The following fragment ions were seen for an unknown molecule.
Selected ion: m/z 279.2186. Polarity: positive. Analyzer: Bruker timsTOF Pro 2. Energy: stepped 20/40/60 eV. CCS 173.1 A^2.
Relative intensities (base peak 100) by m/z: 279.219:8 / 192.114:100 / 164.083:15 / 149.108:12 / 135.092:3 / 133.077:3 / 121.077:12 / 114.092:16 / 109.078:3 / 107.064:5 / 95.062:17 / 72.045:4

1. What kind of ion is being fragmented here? [M+H]+
2. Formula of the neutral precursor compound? C15H26N4O
3. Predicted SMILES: CCN(C(=O)N1CCC(c2ccnn2C)CC1)C(C)C
